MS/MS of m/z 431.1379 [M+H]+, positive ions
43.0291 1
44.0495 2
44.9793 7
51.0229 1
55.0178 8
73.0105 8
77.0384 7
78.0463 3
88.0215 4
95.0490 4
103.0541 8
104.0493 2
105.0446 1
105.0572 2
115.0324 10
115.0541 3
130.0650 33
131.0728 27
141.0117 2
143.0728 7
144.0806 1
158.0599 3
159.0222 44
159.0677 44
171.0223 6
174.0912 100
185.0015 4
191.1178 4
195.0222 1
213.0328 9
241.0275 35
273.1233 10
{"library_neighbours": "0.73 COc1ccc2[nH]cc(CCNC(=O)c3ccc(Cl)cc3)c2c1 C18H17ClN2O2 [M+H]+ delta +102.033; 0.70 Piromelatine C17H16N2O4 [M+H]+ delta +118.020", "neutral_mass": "430.1311", "candidate_formulas": "C15H28ClF5N2S2 (+0.8 ppm), C20H22N4O5S (-1.1 ppm), C15H26Cl2F2N6S (+5.0 ppm); 122 CHNOPSFCl formulas within 5 ppm", "formula": "C20H22N4O5S", "fragments": "241.0275 C9H9N2O4S+, 174.0912 C11H12NO+, 159.0677 C10H9NO+", "smiles": "COc1ccc2[nH]cc(CCNC(=O)c3sc(NC(=O)CCC(=O)O)nc3C)c2c1", "name": "EiM08-26631", "instrument": "Orbitrap ID-X, MSn scans merged into one pseudo-MS2", "collision_energy": "merged NCE 15/20/40/60"}
